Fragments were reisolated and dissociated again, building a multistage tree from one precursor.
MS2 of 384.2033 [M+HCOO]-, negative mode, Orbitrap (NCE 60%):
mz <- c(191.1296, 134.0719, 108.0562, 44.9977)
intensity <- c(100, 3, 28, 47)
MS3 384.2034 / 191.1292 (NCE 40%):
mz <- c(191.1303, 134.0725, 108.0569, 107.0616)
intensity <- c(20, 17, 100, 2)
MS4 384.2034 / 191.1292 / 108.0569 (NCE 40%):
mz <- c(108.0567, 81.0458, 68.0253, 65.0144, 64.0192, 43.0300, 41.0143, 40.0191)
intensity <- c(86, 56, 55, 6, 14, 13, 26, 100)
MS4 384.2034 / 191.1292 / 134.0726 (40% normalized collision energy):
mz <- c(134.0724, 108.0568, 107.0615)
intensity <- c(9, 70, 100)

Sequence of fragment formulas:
C20H26N5O3-, minus C10H11NO3 gives C10H15N4-, minus C5H9N gives C5H6N3-
C20H26N5O3-, minus C10H11NO3 gives C10H15N4-, minus C3H7N gives C7H8N3-
formula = C19H25N5O
smiles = Cc1cc(NC2CCN(C(=O)Nc3ccc(C)c(C)c3)CC2)ncn1
